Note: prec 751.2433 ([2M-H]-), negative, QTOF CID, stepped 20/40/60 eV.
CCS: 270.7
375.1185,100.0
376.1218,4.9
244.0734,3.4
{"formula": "C19H21FN2O3S", "fragments": "375.1185 C19H20FN2O3S-", "rdbe": "10"}
